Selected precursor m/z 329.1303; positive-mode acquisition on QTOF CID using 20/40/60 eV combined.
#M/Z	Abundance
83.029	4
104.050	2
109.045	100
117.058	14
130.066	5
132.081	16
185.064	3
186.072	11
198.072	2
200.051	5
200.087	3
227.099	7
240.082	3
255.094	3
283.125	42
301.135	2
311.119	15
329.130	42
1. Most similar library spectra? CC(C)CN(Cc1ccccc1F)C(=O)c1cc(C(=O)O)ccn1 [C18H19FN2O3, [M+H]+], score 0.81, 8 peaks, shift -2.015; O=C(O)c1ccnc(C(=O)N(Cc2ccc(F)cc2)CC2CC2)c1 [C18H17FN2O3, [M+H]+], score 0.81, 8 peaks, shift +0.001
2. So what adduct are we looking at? [M+H]+
3. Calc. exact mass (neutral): 328.1223
4. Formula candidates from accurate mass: C19H21O3P (+0.6 ppm), C15H18F2N2O4 (-1.3 ppm), C18H17FN2O3 (+2.1 ppm), C11H25N2O5PS (+2.6 ppm), C17H22ClFO3 (-3.4 ppm); 59 CHNOPSFCl formulas within 10 ppm
5. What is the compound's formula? C18H17FN2O3
6. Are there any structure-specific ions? 109.045 = fluorobenzyl
7. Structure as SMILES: O=C(O)c1cc(C(=O)N(Cc2ccccc2F)C2CCC2)ccn1
